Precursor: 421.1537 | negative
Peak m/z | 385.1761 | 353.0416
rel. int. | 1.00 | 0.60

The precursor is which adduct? [M+Cl]-
Monoisotopic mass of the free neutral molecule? 386.1842
Formula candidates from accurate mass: C21H26N2O5 (+0.3 ppm), C24H31ClS (+2.1 ppm), C22H27FN2OS (+3.8 ppm); 42 CHNOPSFCl formulas within 5 ppm
Predicted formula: C21H26N2O5
Which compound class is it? Benzoxazinones
Enter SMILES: COc1ccc(CC(C)(C)NCC(O)c2cc(O)cc3c2OCC(=O)N3)cc1
Give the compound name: Olodaterol
Instrument: Orbitrap ID-X
Energy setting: NCE 20%
